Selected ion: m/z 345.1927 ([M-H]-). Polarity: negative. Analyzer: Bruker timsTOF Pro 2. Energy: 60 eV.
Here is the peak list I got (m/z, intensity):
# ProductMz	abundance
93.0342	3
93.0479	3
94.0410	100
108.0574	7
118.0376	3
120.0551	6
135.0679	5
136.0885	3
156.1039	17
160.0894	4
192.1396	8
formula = C18H26N4O3
smiles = O=C(O)CCC1CCCN(C(=O)C2CCN(c3cnccn3)CC2)C1
